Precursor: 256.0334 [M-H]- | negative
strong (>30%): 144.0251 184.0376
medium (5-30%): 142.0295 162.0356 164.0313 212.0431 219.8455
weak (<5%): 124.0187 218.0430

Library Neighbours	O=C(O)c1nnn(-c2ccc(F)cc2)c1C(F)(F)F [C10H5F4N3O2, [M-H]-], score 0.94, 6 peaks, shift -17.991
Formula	C10H6F3N3O2
Smiles	O=C(O)c1nnn(-c2ccccc2)c1C(F)(F)F
Instrument	Orbitrap ID-X
Collision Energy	NCE 20%
